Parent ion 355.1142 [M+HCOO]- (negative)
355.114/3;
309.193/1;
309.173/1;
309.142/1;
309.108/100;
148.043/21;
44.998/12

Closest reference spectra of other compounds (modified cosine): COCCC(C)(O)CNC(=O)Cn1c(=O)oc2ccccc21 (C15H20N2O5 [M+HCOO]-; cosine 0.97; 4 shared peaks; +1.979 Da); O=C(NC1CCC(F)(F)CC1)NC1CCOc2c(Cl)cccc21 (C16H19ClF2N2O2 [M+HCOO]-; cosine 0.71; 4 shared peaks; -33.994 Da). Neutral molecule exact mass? 310.1163. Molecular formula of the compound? C12H20F2N2O3S. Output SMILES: O=C(NC1CCC(F)(F)CC1)N1CCCS(=O)(=O)CC1. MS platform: Orbitrap ID-X. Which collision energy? NCE 15%.
